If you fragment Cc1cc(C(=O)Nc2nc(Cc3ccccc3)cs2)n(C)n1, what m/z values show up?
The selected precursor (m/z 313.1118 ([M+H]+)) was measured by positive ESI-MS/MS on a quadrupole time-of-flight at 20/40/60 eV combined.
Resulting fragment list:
{"mz": [97.0768, 123.0562, 138.9968, 217.0440, 295.1023, 313.1129],
 "intensity": [16, 82, 30, 35, 6, 100]}
CCS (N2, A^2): 176.6
